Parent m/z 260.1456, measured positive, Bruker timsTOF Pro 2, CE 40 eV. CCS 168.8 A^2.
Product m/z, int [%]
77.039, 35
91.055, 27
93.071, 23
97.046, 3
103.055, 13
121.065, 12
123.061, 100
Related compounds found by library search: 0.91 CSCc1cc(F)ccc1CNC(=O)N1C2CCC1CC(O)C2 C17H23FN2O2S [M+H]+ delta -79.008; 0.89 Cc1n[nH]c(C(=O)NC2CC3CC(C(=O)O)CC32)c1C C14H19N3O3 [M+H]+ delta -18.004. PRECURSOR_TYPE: [M+H]+. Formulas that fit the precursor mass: C13H19F2NO2 (-0.2 ppm), C6H19F2N7S (-2.9 ppm), C16H18FNO (+4.2 ppm), C6H16F3N7O (+5.7 ppm), C19H17N (+8.6 ppm); 11 CHNOPSFCl formulas within 10 ppm. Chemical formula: C16H18FNO. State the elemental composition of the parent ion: C16H19FNO+. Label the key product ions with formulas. 123.061 C8H8F+, 121.065 C8H9O+. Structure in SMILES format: Cc1cc(CNCc2ccc(CO)cc2)ccc1F.
